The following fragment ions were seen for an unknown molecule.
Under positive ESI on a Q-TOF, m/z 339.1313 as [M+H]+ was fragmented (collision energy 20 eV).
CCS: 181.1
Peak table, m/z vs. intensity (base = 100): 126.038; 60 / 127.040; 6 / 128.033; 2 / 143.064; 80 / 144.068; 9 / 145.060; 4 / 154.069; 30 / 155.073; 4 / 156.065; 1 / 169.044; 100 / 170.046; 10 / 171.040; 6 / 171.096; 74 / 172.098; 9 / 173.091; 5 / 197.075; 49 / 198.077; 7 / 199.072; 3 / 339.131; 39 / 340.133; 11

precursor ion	C15H23N4OS2+
fragments	197.075 C9H13N2OS+, 171.096 C8H15N2S+, 169.044 C7H9N2OS+, 154.069 C8H12NS+, 143.064 C6H11N2S+, 126.038 C6H8NS+
formula	C15H22N4OS2
smiles	n1c(CNC(=O)NCc2csc(C(C)(C)C)n2)sc(C)c1C
